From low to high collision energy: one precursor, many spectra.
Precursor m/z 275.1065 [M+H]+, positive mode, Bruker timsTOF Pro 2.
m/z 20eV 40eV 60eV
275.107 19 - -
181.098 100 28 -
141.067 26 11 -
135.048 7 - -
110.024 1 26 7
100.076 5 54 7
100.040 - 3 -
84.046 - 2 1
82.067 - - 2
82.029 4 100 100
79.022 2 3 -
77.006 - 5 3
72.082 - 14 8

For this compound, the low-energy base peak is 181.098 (C9H13N2O2+) and the high-energy base peak is 82.029 (C4H4NO+).
Q: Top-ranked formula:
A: C11H18N2O4S
Q: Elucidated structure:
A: CCS(=O)(=O)CC(C)N(C)C(=O)c1cc(C)no1
